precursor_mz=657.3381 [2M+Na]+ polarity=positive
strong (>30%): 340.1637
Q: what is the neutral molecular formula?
C17H23N3O3
Q: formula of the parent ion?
C34H46N6NaO6+
Instrument:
Bruker timsTOF Pro 2
Collision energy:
20 eV
CCS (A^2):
251.0
